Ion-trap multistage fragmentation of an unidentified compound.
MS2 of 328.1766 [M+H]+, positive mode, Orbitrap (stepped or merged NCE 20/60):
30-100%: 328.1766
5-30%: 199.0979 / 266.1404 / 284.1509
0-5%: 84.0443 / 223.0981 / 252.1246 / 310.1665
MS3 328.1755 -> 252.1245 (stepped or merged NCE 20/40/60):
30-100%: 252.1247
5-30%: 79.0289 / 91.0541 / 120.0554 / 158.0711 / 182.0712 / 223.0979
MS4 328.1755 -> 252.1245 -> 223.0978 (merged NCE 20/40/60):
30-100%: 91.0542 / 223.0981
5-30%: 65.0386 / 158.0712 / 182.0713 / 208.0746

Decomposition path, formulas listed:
C17H22N5O2+ -(C3H8O2)-> C14H14N5+ -(CH3N)-> C13H11N4+
formula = C17H21N5O2
smiles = Cc1cccc(-c2nc3nc(C)cc(N(CCO)CCO)n3n2)c1
name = 2-[(2-HYDROXYETHYL)[5-METHYL-2-(3-METHYLPHENYL)-[1,2,4]TRIAZOLO[1,5-A]PYRIMIDIN-7-YL]AMINO]ETHAN-1-OL
